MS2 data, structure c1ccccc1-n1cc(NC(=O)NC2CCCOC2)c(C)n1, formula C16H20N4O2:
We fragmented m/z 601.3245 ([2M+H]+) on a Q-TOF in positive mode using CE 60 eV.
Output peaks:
large [over 30%]: [200.0818]
medium [5 to 30%]: [102.0916, 157.0768, 174.1034, 301.1666]
small [up to 5%]: [81.0451, 85.0670]
